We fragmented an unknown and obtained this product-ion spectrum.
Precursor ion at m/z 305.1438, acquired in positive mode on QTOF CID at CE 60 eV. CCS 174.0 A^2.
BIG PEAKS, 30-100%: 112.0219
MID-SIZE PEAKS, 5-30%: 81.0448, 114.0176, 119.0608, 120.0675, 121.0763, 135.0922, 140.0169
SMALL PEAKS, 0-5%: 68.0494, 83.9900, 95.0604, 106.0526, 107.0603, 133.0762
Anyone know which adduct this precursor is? [M+H]+. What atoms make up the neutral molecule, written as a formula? C15H20N4OS. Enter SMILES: CCc1ncc(C(=O)N(C)CC2CCc3nccn3C2)s1.
